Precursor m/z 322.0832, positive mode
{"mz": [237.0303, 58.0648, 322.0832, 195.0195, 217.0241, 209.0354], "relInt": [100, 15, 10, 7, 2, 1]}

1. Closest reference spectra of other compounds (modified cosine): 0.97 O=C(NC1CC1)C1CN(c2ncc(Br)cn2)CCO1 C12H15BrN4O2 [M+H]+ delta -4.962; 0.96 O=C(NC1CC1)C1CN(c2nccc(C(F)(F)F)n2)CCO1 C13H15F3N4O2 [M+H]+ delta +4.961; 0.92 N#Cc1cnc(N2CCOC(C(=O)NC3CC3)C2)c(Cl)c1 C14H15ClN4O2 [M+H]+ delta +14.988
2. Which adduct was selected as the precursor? [M+H]+
3. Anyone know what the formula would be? C12H14F3N3O2S
4. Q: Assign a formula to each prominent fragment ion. 237.0303 C8H8F3N2OS+, 195.0195 C6H6F3N2S+, 58.0648 C3H8N+
5. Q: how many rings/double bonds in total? 6
6. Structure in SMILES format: O=C(NC1CC1)C1CN(c2nc(C(F)(F)F)cs2)CCO1
7. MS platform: Orbitrap ID-X
8. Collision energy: 30% (normalized)
